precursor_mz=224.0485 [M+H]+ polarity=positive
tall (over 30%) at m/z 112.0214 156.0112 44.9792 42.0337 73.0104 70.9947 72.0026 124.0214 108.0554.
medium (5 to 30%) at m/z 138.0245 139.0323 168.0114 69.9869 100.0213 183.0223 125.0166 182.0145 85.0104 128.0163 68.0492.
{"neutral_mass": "223.0415", "formula": "C9H9N3O2S", "fragments": "128.0163 C5H6NOS+, 100.0213 C4H6NS+", "groups": "carboxylic acid; pyrazole; thiazole", "name": "4-methyl-2-(1-methyl-1H-pyrazol-4-yl)-1,3-thiazole-5-carboxylic acid", "smiles": "Cc1nc(-c2cnn(C)c2)sc1C(=O)O", "instrument": "Orbitrap ID-X", "collision_energy": "60% (normalized)"}
